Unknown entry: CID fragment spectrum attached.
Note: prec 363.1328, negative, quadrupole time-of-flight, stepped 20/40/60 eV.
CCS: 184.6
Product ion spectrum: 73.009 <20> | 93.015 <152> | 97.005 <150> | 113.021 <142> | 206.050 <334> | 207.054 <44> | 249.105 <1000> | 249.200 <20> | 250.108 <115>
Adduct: [M-H]-
Formula: C19H19F3N2O2
Name: 2-[(2,6-difluorophenyl)formamido]-N-[(4-fluorophenyl)methyl]-3-methylbutanamide
Smiles: C(NC(=O)c1c(F)cccc1F)(C(=O)NCc1ccc(F)cc1)C(C)C
